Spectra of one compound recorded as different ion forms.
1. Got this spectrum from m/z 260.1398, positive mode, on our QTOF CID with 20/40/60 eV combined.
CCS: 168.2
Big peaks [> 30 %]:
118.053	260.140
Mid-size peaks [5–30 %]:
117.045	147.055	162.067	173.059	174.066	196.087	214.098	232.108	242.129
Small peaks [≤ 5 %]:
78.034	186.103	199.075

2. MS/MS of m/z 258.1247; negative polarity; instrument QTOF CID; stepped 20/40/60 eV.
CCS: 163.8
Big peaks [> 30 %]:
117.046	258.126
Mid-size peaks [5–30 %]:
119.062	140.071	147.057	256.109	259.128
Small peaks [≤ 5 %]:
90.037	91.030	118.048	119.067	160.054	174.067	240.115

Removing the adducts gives 259.1325 from 260.1398 as [M+H]+, 259.1320 from 258.1247 as [M-H]-.
formula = C14H17N3O2
fragments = from the [M-H]- precursor, 174.067 C9H8N3O-, 147.057 C8H7N2O-, 140.071 C7H10NO2-, 119.062 C7H7N2-, 117.046 C7H5N2-
smiles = C1CCC1C(O)CNC(=O)c1ccc2nccn2c1
name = N-(2-cyclobutyl-2-hydroxyethyl)imidazo[1,2-a]pyridine-6-carboxamide
